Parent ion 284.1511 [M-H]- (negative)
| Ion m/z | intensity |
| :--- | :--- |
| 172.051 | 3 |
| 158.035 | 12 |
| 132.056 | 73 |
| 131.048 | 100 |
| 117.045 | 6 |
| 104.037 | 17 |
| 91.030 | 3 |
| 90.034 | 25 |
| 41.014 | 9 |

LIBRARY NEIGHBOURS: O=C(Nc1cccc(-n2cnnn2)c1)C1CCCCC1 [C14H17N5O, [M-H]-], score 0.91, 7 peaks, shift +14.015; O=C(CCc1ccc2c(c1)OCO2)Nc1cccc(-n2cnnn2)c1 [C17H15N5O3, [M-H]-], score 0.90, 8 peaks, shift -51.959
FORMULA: C15H19N5O
SMILES: O=C(CC1CCCCC1)Nc1cccc(-n2cnnn2)c1
NAME: 2-CYCLOHEXYL-N-[3-(1H-1,2,3,4-TETRAAZOL-1-YL)PHENYL]ACETAMIDE
INSTRUMENT: Orbitrap ID-X
COLLISION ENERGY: 60% (normalized)
